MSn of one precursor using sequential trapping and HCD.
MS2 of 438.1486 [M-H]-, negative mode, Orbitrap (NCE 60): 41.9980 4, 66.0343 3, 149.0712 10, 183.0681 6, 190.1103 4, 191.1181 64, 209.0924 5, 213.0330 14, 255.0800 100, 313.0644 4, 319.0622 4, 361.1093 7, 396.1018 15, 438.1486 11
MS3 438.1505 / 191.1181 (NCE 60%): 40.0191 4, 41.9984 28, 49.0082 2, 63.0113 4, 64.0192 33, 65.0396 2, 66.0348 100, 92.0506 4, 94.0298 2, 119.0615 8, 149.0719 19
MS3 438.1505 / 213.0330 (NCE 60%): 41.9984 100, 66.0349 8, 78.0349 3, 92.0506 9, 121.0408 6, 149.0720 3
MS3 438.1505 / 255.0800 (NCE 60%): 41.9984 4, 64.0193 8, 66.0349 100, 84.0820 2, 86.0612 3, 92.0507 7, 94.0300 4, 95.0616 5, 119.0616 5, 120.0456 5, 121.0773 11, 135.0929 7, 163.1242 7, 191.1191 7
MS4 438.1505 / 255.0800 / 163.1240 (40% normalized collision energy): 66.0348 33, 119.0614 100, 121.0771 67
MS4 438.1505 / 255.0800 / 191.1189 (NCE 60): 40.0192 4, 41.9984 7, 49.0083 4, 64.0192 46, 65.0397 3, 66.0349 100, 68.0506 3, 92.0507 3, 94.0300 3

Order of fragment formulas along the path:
C23H24N3O4S-, minus C12H9NO3S gives C11H15N2O-
C23H24N3O4S-, minus C15H15NO gives C8H9N2O3S-
C23H24N3O4S-, minus C12H9NO gives C11H15N2O3S-, minus CO3S gives C10H15N2-
C23H24N3O4S-, minus C12H9NO gives C11H15N2O3S-, minus O2S gives C11H15N2O-
FORMULA: C23H25N3O4S
SMILES: S(=O)(=O)(Nc1ccc(Oc2ccccc2)cc1)c1cc2n(c1)CCCN(C(C)C)C2=O
NAME: 1-OXO-N-(4-PHENOXYPHENYL)-2-(PROPAN-2-YL)-1H,2H,3H,4H,5H-PYRROLO[1,2-A][1,4]DIAZEPINE-8-SULFONAMIDE
